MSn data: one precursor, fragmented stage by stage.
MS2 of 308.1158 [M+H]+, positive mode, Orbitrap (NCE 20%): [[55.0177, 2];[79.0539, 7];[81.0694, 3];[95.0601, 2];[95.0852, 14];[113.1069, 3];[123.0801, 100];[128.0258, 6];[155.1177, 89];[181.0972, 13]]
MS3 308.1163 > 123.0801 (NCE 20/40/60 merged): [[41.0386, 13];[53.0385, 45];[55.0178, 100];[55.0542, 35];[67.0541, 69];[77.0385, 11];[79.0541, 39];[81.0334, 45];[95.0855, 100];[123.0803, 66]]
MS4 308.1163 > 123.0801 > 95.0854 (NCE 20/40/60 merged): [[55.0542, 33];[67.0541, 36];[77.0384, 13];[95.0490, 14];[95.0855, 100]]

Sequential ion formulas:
C15H19ClN3O2+ -(C7H8ClN3O)-> C8H11O+ -(CO)-> C7H11+
{"formula": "C15H18ClN3O2", "class": "Benzene and substituted derivatives / N-phenylureas", "smiles": "O=C(NNC(=O)C1C2CCCCC21)Nc1ccc(Cl)cc1", "name": "2-(bicyclo[4.1.0]hept-7-ylcarbonyl)-N-(4-chlorophenyl)hydrazinecarboxamide"}
